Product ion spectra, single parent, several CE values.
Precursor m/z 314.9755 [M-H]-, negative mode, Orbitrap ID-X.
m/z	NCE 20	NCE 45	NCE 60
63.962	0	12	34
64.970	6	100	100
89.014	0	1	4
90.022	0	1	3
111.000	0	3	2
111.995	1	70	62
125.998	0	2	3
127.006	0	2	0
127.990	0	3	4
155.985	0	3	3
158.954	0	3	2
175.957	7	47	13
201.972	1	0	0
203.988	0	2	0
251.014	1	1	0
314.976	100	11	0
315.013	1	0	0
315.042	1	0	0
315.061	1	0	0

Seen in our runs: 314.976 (C12H9Cl2N2O2S-) tops the low-energy scan, 64.970 (HO2S-) tops the high-energy scan.
Major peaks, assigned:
175.957 C5H3ClNO2S-; 111.995 C5H3ClN-; 64.970 HO2S-; 63.962 O2S-
Molecular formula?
C12H10Cl2N2O2S
Please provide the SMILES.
O=S(=O)(NCc1ccc(Cl)cc1)c1ccc(Cl)nc1
